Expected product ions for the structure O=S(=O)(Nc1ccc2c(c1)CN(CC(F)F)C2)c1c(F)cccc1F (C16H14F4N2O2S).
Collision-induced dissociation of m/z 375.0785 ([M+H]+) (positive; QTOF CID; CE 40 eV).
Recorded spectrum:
strong (>30%): 119.073 [C8H9N+] 176.982 [C6H3F2O2S+] 198.097 205.083 212.088 232.094 296.057 [C14H12F2NO2S+]
medium (5-30%): 91.055 92.063 127.037 129.016 171.087
Collision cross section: 185.0
